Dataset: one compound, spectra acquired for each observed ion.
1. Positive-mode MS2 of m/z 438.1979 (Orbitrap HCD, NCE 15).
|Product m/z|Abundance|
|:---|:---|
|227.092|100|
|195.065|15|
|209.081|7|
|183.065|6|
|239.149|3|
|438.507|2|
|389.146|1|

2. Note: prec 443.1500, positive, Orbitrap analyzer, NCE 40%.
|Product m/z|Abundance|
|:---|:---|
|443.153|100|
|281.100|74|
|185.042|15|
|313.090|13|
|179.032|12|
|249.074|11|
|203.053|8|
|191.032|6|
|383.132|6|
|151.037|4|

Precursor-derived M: 420.1641 from 438.1979 as [M+NH4]+, 420.1608 from 443.1500 as [M+Na]+.
Question: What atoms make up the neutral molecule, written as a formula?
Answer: C18H28O11
Question: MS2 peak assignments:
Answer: from the [M+Na]+ precursor, 313.090 C12H18NaO8+, 281.100 C12H18NaO6+, 249.074 C11H14NaO5+, 185.042 C6H10NaO5+, 179.032 C7H8NaO4+
Question: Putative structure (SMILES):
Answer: COC(=O)C1=COC(OC2OC(CO)C(O)C(O)C2O)C2C(C)OC(OC)CC12
